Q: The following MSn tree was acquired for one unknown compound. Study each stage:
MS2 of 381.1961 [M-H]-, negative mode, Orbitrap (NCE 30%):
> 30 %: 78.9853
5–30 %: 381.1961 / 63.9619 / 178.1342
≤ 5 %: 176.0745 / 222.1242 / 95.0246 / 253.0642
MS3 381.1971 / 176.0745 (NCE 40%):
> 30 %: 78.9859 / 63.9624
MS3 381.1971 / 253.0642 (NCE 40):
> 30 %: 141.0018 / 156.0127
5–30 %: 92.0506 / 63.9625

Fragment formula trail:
C18H29N4O3S-, minus C11H15N3O gives C7H14NO2S-
Q: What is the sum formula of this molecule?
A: C18H30N4O3S
Q: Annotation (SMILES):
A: Cn1cc(NC(=O)N2CCCC(CS(C)(=O)=O)C2)c(C2CCCCC2)n1
